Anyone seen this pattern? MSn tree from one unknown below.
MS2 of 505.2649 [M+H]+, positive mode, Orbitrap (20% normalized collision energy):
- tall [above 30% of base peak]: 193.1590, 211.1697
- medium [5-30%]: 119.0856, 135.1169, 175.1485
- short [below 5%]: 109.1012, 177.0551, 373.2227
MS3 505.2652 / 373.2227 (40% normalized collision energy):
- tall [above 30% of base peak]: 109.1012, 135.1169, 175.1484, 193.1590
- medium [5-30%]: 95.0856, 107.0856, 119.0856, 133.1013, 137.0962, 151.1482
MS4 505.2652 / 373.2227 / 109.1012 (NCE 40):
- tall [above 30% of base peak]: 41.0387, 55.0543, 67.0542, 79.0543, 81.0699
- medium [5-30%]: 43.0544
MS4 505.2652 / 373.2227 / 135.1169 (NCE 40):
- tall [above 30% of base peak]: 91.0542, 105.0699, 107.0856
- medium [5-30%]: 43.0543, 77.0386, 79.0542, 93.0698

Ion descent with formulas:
C24H41O11+, minus C5H8O4 gives C19H33O7+, minus C11H20O7 gives C8H13+
C24H41O11+, minus C5H8O4 gives C19H33O7+, minus C9H18O7 gives C10H15+
Formula: C24H40O11
Name: 2-Cyclohexen-1-one, 3,5,5-trimethyl-4-(3-((6-O-beta-D-xylopyranosyl-beta-D-glucopyranosyl)oxy)butyl)-
Smiles: CC1=CC(=O)CC(C)(C)C1CCC(C)OC1OC(COC2OCC(O)C(O)C2O)C(O)C(O)C1O
